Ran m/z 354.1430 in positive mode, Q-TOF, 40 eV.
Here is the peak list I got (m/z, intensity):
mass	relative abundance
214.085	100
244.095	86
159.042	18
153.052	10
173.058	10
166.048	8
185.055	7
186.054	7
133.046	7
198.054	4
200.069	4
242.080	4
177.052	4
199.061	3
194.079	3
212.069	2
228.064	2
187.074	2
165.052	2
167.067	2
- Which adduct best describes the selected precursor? [M+H]+
- Neutral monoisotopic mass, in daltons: 353.1351
- PRECURSOR_FORMULA: C17H19F3N3O2+
- Fragment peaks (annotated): 244.095 C12H13F3NO+; 242.080 C12H11F3NO+; 214.085 C11H11F3N+; 200.069 C10H9F3N+; 185.055 C10H8F3+; 177.052 C8H8F3O+; 173.058 C9H8F3+; 159.042 C8H6F3+
- What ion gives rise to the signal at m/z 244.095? C12H13F3NO+
- The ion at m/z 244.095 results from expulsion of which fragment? C5H6N2O
- What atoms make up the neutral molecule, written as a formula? C17H18F3N3O2
- double_bond_equivalents: 9
- Which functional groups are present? tertiary amine; benzene ring; morpholine; trifluoromethyl
- Compound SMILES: FC(F)(F)c1cccc(C2CN(Cc3noc(C4CC4)n3)CCO2)c1
